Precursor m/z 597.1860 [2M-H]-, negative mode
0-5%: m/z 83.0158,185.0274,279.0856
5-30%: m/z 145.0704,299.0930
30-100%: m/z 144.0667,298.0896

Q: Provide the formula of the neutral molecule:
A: C14H15F2NO4
Q: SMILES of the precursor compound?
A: O=C(O)CC1COCCN1C(=O)Cc1c(F)cccc1F
Q: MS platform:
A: Bruker timsTOF Pro 2
Q: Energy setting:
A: 20/40/60 eV combined
Q: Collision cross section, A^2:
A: 232.4
